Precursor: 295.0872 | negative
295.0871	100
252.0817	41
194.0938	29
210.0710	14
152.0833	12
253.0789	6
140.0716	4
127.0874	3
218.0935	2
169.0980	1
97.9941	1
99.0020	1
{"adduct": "[M-H]-", "neutral_mass": "296.0943", "candidate_formulas": "C12H16N4O3S (+0.6 ppm), C17H13FN2O2 (-5.5 ppm), C11H21ClN2O3S (-5.6 ppm); 41 CHNOPSFCl formulas within 10 ppm", "formula": "C12H16N4O3S", "smiles": "CC(=O)N1CCC(C)(C(=O)Nc2nc(C(N)=O)cs2)C1", "instrument": "Bruker timsTOF Pro 2", "collision_energy": "stepped 20/40/60 eV", "ccs": "172.0"}
